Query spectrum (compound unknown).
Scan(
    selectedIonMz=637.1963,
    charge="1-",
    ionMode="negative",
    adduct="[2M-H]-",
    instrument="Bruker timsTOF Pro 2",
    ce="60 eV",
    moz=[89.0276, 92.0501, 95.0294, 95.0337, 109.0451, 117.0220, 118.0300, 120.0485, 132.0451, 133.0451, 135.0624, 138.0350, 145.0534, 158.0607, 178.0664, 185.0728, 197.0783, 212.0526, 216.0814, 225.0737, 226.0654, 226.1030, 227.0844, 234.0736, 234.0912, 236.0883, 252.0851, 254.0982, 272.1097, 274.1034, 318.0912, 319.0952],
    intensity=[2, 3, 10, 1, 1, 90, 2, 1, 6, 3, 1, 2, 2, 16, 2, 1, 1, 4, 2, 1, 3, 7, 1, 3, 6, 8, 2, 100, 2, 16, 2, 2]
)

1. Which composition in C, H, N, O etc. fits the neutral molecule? C17H15F2NO3
2. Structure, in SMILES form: O=C(O)c1ccc(C(=O)NCCCc2cccc(F)c2)c(F)c1
